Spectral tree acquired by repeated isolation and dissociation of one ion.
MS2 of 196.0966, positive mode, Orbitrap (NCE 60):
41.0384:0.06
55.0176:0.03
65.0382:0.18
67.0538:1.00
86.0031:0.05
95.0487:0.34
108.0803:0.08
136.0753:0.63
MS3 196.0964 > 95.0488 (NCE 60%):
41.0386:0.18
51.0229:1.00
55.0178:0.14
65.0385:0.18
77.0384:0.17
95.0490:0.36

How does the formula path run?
C10H14NO3+ -(C4H7NO2)-> C6H7O+
{"adduct": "[M+H]+", "formula": "C10H13NO3", "smiles": "Cc1nc2c(o1)CCCC2CC(=O)O"}
